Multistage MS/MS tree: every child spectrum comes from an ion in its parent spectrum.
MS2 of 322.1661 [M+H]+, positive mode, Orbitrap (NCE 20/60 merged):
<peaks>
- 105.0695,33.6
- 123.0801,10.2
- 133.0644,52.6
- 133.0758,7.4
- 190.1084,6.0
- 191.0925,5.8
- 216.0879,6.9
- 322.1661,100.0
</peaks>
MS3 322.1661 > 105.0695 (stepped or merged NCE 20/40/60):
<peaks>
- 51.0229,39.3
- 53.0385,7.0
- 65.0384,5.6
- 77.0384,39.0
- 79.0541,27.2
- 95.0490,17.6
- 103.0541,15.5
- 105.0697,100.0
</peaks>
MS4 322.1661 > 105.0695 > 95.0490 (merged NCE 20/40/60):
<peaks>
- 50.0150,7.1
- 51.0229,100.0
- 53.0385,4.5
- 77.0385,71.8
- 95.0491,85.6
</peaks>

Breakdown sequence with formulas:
C18H20N5O+ -(C10H11N5O)-> C8H9+
1. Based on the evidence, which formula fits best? C18H19N5O
2. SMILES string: Cc1ccc(C)c(C(=O)Nc2cnc(-n3nc(C)cc3C)nc2)c1
